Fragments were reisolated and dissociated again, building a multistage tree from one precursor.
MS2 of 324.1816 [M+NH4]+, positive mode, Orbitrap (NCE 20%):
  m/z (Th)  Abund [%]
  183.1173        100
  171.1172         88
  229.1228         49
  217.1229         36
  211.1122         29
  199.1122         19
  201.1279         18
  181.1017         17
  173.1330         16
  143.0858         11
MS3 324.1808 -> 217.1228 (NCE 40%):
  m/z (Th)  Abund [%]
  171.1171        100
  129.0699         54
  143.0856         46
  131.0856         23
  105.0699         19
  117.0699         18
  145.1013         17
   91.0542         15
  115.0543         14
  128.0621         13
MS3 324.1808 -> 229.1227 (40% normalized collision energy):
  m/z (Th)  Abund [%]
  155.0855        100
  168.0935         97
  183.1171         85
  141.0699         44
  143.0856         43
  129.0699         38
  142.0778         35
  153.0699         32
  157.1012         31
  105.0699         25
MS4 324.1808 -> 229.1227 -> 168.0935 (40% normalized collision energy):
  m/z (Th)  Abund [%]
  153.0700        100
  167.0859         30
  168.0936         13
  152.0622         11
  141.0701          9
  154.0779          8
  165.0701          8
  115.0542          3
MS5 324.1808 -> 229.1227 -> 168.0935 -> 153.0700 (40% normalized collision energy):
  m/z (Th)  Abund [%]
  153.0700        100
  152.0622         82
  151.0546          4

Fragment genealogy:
C17H26NO5+ -(C3H9NO3)-> C14H17O2+
C17H26NO5+ -(C2H9NO3)-> C15H17O2+ -(C2H5O2)-> C13H12+ -(CH3)-> C12H9+
Question: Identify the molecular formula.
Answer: C17H22O5
Question: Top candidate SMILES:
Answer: OCC1=CCCC(COC(C)=O)=CC2OC(=O)C(=C)C2CC1
Question: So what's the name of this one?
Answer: Perymeniolide
